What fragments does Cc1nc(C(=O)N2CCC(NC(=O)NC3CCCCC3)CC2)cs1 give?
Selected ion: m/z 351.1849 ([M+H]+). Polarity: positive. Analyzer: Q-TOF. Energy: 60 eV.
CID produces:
# abundant (over 30%)
126.001 [C5H4NOS+]
# less abundant (5 to 30%)
98.006 [C4H4NS+], 84.081 [C5H10N+]
# low abundance (up to 5%)
84.975, 83.086 [C6H11+]
CCS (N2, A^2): 184.1
